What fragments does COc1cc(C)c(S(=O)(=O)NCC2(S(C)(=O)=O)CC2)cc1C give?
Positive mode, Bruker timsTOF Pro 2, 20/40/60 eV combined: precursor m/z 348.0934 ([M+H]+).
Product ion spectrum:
strong (>30%): 135.0808 199.0431
medium (5-30%): 77.0384 79.0539 91.0540 92.0615 103.0543 105.0697 120.0570 151.0758
